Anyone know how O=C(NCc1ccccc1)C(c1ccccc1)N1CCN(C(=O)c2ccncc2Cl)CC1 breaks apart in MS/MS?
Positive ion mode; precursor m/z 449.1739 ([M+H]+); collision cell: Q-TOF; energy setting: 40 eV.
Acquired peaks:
|| m/z || intensité ||
|| 91.0543 || 45 ||
|| 106.0654 || 11 ||
|| 167.0859 || 67 ||
|| 196.1124 || 36 ||
|| 209.0481 || 29 ||
|| 210.0452 || 13 ||
|| 314.1058 || 100 ||
